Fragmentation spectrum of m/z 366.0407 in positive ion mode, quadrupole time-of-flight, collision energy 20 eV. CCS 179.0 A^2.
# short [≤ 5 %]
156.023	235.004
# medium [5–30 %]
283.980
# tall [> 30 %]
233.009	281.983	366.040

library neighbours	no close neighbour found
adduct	[M+Na]+
neutral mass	343.0512
formula	C15H15F2NO2S2
smiles	O=S(Cc1nc(-c2c(F)cccc2F)cs1)C1CCOCC1
